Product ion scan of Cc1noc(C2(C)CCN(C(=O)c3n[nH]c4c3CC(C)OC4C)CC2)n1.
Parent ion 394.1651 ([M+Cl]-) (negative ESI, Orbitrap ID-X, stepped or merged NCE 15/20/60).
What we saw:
358.1889   1.00 [C18H24N5O3-], 107.0608   0.45 [C6H7N2-], 61.9879   0.41
